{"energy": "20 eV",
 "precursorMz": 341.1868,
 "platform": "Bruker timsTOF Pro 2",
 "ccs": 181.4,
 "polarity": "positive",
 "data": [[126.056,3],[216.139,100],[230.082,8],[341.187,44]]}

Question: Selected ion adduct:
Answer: [M+H]+
Question: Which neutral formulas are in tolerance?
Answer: C20H24N2O3 (+2.4 ppm), C12H29ClN6OS (-5.0 ppm), C15H22F2N6O (-8.2 ppm); 41 CHNOPSFCl formulas within 10 ppm
Question: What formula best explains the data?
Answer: C20H24N2O3
Question: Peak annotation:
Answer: 230.082 C13H12NO3+, 216.139 C14H18NO+, 126.056 C6H8NO2+
Question: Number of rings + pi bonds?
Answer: 10
Question: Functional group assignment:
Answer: amide, tertiary amine, benzene ring, piperidine, furan
Question: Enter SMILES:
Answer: Cc1ccc(C(=O)NC2CC3(CCN(C)CC3)Oc3ccccc32)o1
